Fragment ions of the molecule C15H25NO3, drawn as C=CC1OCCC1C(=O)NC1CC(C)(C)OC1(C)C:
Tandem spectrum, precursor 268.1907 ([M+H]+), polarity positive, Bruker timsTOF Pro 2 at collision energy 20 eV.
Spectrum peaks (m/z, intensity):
S, > 30 %: 109.1017 [C8H13+]	126.1282 [C8H16N+]	250.1806 [C15H24NO2+]	268.1913 [C15H26NO3+]. M, 5–30 %: 125.0603 [C7H9O2+]	127.1124 [C8H15O+]	138.0921 [C8H12NO+]	142.0869 [C7H12NO2+]	152.1075 [C9H14NO+]	194.1181 [C11H16NO2+]. W, ≤ 5 %: 69.0342 [C4H5O+]	70.0659 [C4H8N+]	81.0706 [C6H9+]	114.0553 [C5H8NO2+]	124.1128 [C8H14N+]	212.1291 [C11H18NO3+].
